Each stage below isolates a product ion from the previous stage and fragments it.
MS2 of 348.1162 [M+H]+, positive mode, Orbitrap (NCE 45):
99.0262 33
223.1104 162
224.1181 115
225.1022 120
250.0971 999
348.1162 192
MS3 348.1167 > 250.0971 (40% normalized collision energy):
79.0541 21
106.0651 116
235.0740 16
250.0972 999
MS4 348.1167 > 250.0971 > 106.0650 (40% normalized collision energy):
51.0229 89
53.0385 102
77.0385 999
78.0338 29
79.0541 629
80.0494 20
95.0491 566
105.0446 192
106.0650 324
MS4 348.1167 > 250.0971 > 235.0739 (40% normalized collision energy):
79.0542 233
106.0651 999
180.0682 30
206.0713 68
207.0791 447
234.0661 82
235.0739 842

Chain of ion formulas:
C20H18N3OS+ -(C5H6S)-> C15H12N3O+ -(C8H4N2O)-> C7H8N+
C20H18N3OS+ -(C5H6S)-> C15H12N3O+ -(CH3)-> C14H9N3O+
- Molecular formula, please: C20H17N3OS
- Connectivity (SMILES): Cc1ccc2nc(-c3ccc(NC(=O)Cc4cccs4)cc3)[nH]c2c1
- Identify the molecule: N-[4-(5-methyl-1H-benzimidazol-2-yl)phenyl]-2-(2-thienyl)acetamide
